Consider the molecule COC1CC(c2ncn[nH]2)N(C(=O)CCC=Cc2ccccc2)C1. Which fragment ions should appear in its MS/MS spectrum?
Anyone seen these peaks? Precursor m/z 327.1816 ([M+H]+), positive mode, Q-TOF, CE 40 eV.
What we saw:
169.1091 100 C7H13N4O+
117.0704 81 C9H9+
137.0828 68 C6H9N4+
70.0409 57 C2H4N3+
120.0562 56 C6H6N3+
100.0762 55 C5H10NO+
68.0505 27 C4H6N+
115.0549 15 C9H7+
96.0562 13 C4H6N3+
74.0610 10 C3H8NO+
91.0548 8 C7H7+
131.0861 4 C10H11+
135.0668 3 C6H7N4+
78.0350 2 C5H4N+
Ion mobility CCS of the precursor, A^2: 171.7
